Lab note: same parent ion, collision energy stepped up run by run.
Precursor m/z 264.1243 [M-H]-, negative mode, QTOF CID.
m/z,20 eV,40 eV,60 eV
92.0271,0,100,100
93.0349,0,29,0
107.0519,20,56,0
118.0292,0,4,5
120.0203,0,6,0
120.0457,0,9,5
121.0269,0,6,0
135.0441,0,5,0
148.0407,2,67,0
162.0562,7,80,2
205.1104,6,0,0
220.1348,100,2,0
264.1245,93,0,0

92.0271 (C6H4O-) becomes the base peak at high energy, while 220.1348 (C13H18NO2-) holds that role at low energy.
{"fragments": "220.1348 C13H18NO2-, 162.0562 C9H8NO2-, 148.0407 C8H6NO2-, 93.0349 C6H5O-, 92.0271 C6H4O-", "formula": "C14H19NO4", "smiles": "COc1ccc(C(=O)NC(CC(C)C)C(=O)O)cc1", "name": "(2R)-2-[(4-methoxyphenyl)formamido]-4-methylpentanoic acid"}
